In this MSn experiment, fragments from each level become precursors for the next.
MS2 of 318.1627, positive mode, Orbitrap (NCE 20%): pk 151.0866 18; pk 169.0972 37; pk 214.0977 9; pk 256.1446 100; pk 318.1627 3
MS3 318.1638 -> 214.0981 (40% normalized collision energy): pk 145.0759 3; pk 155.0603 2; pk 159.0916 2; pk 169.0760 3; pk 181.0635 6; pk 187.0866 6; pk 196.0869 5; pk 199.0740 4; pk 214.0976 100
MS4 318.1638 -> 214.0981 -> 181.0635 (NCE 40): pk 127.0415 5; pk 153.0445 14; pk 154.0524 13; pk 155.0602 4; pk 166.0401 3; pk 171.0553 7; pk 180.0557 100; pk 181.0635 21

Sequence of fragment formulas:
C17H24N3OS+ -(C5H12S)-> C12H12N3O+ -(CH5O)-> C11H7N3+
Adduct	[M+H]+
Formula	C17H23N3OS
Smiles	CC(C)c1cc(C(=O)Nc2cccc(CSCC)c2)nn1C
